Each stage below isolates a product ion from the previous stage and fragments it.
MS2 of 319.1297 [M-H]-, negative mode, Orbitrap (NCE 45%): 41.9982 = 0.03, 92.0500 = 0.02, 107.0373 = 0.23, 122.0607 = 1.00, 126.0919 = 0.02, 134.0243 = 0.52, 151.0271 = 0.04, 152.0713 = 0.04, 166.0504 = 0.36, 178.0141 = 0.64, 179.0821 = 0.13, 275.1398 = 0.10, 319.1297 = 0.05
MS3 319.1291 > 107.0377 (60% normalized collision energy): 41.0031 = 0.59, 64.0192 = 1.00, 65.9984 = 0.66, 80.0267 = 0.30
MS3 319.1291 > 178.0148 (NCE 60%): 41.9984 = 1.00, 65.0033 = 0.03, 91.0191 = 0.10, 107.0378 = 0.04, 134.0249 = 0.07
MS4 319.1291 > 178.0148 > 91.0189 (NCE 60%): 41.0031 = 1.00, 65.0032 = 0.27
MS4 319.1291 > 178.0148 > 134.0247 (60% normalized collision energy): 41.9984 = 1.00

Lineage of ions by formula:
C16H19N2O5- -(C10H14NO4)-> C6H5NO-
C16H19N2O5- -(C8H15NO)-> C8H4NO4- -(C2HNO3)-> C6H3O-
C16H19N2O5- -(C8H15NO)-> C8H4NO4- -(CO2)-> C7H4NO2-
Question: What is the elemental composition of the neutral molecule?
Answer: C16H20N2O5
Question: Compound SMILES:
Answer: COc1cc(NC(=O)CN2CCCCCC2=O)ccc1C(=O)O
